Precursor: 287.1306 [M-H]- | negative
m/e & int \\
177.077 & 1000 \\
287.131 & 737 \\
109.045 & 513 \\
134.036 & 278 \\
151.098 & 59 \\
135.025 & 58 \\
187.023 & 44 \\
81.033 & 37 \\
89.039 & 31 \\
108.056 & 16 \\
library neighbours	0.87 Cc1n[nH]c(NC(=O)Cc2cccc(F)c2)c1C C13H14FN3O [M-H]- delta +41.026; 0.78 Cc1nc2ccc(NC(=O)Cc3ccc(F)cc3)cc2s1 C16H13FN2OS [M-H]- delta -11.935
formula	C15H17FN4O
fragments	177.077 C8H9N4O-; 151.098 C7H11N4-; 134.036 C6H4N3O-; 109.045 C7H6F-; 89.039 C7H5-; 81.033 C3H3N3-
smiles	O=C(Cc1cccc(F)c1)Nc1cn[nH]c1C1CCNC1
instrument	Orbitrap ID-X
collision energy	merged NCE 20/30/60
